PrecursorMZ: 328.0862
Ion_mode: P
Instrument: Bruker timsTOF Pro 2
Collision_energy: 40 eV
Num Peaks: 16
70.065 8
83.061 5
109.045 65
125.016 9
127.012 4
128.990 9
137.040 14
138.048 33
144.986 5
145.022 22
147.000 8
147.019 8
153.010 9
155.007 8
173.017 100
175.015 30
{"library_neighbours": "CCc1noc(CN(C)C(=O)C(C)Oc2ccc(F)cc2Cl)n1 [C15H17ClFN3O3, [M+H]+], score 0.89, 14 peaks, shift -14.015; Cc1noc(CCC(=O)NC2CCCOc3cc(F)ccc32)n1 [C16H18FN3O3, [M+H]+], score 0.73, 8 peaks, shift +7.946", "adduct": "[M+H]+", "neutral_mass": "327.0786", "candidate_formulas": "C14H15ClFN3O3 (+1.0 ppm), C12H17ClF3N3S (+1.7 ppm), C12H14FN5O3S (-3.7 ppm), C11H21NO6S2 (-6.4 ppm); 67 CHNOPSFCl formulas within 10 ppm", "formula": "C14H15ClFN3O3", "smiles": "Cc1noc(C(C)NC(=O)C(C)Oc2ccc(F)cc2Cl)n1", "name": "2-(2-chloro-4-fluorophenoxy)-N-[1-(3-methyl-1,2,4-oxadiazol-5-yl)ethyl]propanamide"}
